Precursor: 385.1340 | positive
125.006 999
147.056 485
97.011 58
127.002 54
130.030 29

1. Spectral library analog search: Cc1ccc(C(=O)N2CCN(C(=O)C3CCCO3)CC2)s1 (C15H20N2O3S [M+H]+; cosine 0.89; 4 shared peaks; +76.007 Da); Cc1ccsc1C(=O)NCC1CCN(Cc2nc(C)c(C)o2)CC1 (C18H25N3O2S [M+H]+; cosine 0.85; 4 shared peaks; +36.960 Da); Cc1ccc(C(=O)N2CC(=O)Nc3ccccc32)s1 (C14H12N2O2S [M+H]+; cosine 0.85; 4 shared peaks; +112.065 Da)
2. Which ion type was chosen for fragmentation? [M+H]+
3. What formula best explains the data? C19H20N4O3S
4. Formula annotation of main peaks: 147.056 C8H7N2O+; 125.006 C6H5OS+; 97.011 C5H5S+
5. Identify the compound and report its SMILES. CCN(Cc1nc2ccccc2c(=O)[nH]1)C(=O)CNC(=O)c1ccc(C)s1
6. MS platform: Bruker timsTOF Pro 2
7. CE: 60 eV
8. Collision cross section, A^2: 187.7
